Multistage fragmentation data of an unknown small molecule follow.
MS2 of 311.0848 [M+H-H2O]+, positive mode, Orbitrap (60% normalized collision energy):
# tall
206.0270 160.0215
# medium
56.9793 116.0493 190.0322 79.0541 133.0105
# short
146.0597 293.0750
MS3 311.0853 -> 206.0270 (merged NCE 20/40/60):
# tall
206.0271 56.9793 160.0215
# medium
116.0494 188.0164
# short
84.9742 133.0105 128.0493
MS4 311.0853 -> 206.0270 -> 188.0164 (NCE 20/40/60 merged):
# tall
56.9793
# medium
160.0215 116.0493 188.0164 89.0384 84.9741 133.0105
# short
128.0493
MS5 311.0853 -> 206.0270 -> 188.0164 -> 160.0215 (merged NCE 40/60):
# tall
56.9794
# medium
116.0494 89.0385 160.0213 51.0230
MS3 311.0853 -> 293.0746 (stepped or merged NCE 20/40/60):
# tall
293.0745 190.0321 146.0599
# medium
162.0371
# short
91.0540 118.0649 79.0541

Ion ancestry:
C17H15N2O2S+ -(H2O)-> C17H13N2OS+
Question: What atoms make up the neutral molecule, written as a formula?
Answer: C17H16N2O3S
Question: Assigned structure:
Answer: CC(O)(CNC(=O)c1csc(-c2ccccc2)n1)c1ccco1
